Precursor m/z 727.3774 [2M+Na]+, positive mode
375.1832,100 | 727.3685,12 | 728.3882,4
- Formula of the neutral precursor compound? C17H28N4O2S
- Instrument: Bruker timsTOF Pro 2
- CE: 20 eV
- CCS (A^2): 282.9
